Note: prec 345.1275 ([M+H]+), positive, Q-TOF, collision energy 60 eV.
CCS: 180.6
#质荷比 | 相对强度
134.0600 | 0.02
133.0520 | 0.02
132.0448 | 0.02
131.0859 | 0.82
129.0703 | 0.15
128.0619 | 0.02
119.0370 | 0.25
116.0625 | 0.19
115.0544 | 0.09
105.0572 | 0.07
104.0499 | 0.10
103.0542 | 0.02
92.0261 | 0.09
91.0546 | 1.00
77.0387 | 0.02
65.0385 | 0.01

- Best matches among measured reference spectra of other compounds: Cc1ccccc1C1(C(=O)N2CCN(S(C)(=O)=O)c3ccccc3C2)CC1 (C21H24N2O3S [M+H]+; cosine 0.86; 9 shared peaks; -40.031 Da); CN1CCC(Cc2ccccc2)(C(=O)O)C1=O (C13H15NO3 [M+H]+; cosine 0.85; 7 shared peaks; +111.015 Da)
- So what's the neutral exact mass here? 344.1195
- Deduce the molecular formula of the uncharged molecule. C18H20N2O3S
- What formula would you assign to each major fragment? 131.0859 C10H11+; 129.0703 C10H9+; 119.0370 C7H5NO+; 116.0625 C9H8+; 91.0546 C7H7+
- Annotated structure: CS(=O)(=O)Nc1ccccc1C(=O)NC1CCCc2ccccc21
